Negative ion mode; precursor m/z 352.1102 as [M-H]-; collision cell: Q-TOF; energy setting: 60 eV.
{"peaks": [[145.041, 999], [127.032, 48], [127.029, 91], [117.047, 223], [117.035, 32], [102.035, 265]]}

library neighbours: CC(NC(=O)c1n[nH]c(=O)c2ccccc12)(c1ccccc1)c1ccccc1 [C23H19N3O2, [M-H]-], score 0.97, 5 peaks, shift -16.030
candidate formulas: C19H16FN3O3 (-0.3 ppm), C14H19N5O4S (+4.8 ppm), C14H22F2NO5P (-8.2 ppm); 84 CHNOPSFCl formulas within 10 ppm
formula: C19H16FN3O3
precursor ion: C19H15FN3O3-
fragments: 145.041 C8H5N2O-, 127.029 C8H3N2-, 117.035 C8H5O-, 102.035 C7H4N-
smiles: O=C(NC1CCCOc2ccc(F)cc21)c1n[nH]c(=O)c2ccccc12
name: N-(7-fluoro-2,3,4,5-tetrahydro-1-benzoxepin-5-yl)-4-oxo-3,4-dihydrophthalazine-1-carboxamide
